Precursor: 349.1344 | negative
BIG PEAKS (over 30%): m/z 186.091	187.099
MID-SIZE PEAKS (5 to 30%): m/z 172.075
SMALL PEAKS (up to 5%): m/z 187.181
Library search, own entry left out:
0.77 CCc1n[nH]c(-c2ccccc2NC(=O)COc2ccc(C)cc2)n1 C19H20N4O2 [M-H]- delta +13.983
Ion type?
[M-H]-
Formula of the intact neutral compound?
C16H22N4O3S
Exercise: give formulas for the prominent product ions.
187.099 C10H11N4-
Can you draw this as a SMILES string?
CCc1n[nH]c(-c2ccccc2NS(=O)(=O)CC2CCCCO2)n1
Which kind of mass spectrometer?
Bruker timsTOF Pro 2
Collision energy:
40 eV
CCS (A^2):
182.0
